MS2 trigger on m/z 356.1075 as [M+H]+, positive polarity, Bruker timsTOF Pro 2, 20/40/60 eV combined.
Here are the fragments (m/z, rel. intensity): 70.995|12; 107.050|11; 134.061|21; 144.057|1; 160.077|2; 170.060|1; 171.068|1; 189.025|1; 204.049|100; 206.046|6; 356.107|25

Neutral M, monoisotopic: 355.0991
Report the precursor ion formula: C18H18N3O3S+
What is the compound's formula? C18H17N3O3S
Double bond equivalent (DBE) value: 12
Write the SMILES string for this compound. CNC(=O)c1ccc(=O)n(Cc2csc(-c3ccccc3OC)n2)c1
Proposed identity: 1-{[2-(2-methoxyphenyl)-1,3-thiazol-4-yl]methyl}-N-methyl-6-oxo-1,6-dihydropyridine-3-carboxamide
